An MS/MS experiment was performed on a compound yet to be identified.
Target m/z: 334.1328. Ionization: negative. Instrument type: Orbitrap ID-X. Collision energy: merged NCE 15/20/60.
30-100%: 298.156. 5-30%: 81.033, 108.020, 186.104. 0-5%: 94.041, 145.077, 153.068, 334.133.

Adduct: [M+Cl]-
Molecule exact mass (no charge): 299.1634
Annotated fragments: 298.156 C17H20N3O2-, 186.104 C11H12N3-, 108.020 C4H2N3O-, 81.033 C3H3N3-
Which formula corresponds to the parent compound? C17H21N3O2
Ring/double-bond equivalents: 9
Which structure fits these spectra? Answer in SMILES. Cc1cccc(Cn2nccc2NC(=O)C2CCOCC2)c1
